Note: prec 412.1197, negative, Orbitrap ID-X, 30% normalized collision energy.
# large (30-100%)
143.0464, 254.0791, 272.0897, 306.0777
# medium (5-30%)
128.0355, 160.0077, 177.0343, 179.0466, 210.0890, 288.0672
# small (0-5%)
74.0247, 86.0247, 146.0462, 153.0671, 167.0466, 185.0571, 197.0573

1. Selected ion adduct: [M-H]-
2. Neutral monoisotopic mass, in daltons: 413.1257
3. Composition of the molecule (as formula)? C17H23N3O7S
4. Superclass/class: Organic acids and derivatives > Carboxylic acids and derivatives
5. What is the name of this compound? S-(4-Hydroxybenzyl)glutathione
6. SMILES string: NC(CCC(=O)NC(CSCc1ccc(O)cc1)C(=O)NCC(=O)O)C(=O)O
7. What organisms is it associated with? Gastrodia elata
